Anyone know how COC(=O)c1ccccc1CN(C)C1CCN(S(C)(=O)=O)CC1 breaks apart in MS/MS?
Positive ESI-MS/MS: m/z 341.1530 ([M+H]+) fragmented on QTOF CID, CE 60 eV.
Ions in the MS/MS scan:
82.0661|2 C5H8N+, 84.0817|25 C5H10N+, 91.0550|100 C7H7+, 108.0120|2 C2H6NO2S+, 119.0500|54 C8H7O+, 135.0925|5, 149.0605|35 C9H9O2+
CCS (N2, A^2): 177.8
